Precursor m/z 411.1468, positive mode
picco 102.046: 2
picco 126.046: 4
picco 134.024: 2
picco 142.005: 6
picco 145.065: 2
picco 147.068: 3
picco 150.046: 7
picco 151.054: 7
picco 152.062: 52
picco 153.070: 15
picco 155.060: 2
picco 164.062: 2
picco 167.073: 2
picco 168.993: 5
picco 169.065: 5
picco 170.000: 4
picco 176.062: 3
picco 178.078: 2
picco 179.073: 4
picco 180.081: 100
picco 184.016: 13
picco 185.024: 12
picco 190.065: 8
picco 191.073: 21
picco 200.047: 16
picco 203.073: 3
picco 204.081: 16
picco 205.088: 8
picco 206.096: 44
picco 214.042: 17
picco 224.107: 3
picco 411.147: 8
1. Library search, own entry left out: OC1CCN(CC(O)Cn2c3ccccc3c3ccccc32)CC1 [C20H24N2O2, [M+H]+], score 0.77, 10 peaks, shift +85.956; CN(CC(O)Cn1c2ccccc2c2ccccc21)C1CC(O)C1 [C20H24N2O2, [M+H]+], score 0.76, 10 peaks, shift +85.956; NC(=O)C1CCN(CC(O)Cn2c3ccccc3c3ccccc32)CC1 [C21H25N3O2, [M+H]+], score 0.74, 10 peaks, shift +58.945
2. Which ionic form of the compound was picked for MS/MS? [M+H]+
3. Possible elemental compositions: C23H23ClN2O3 (-0.5 ppm), C11H17F3N10O4 (+2.2 ppm), C11H25F3N6O3S2 (+3.3 ppm); 92 CHNOPSFCl formulas within 5 ppm
4. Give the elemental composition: C23H23ClN2O3
5. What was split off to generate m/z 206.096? C8H12ClNO3
6. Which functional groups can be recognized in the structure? alcohol, methoxy, aniline nitrogen, benzene ring, indole, aryl chloride
7. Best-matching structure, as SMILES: COc1cc(NCC(O)Cn2c3ccccc3c3ccccc32)c(OC)cc1Cl
8. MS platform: Orbitrap ID-X, MSn scans merged into one pseudo-MS2
9. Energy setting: stepped or merged NCE 20/30/40/60
